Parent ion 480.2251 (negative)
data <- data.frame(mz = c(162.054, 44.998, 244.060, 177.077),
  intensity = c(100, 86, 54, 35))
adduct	[M+HCOO]-
neutral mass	435.2270
formula	C24H29N5O3
smiles	Cn1c(=O)n(C)c2nc(NC(=O)CCC(=O)N3CCC(C)(c4ccccc4)CC3)ccc21
name	N-{1,3-dimethyl-2-oxo-1H,2H,3H-imidazo[4,5-b]pyridin-5-yl}-4-(4-methyl-4-phenylpiperidin-1-yl)-4-oxobutanamide
instrument	Orbitrap ID-X
collision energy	60% (normalized)
